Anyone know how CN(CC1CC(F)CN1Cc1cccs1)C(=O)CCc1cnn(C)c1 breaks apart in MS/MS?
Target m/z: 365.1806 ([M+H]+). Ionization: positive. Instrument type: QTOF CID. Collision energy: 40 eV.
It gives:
97.011 ... 1000 (C5H5S+)
102.072 ... 57 (C5H9FN+)
191.064 ... 89
CCS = 178.8
